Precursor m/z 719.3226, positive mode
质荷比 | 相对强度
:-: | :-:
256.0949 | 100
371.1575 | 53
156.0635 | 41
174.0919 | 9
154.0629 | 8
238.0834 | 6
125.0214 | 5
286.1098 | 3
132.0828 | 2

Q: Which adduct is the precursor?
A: [2M+Na]+
Q: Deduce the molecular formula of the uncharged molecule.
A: C18H24N2O5
Q: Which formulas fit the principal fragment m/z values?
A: 371.1575 C18H24N2NaO5+, 256.0949 C13H15NNaO3+, 174.0919 C11H12NO+, 156.0635 C5H11NNaO3+, 154.0629 C9H9NNa+
Q: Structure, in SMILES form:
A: COCCN(CC(=O)O)C(=O)CC1c2ccccc2CCN1C(C)=O
Q: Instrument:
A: Bruker timsTOF Pro 2
Q: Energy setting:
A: 60 eV
Q: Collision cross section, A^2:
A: 263.6
